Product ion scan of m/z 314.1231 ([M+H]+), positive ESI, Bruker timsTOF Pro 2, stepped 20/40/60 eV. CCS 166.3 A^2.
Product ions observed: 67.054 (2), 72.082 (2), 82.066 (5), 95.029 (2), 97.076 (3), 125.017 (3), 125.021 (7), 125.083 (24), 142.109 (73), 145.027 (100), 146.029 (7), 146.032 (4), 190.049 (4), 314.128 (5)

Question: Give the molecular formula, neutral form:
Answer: C13H14F3N5O
Question: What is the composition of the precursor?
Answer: C13H15F3N5O+
Question: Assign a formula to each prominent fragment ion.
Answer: 190.049 C8H7F3NO+, 145.027 C7H4F3+, 142.109 C5H12N5+, 82.066 C5H8N+
Question: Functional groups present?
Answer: amide, benzene ring, aryl fluoride
Question: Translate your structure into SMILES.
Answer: CCCC(NC(=O)Cc1cc(F)c(F)cc1F)c1nnn[nH]1
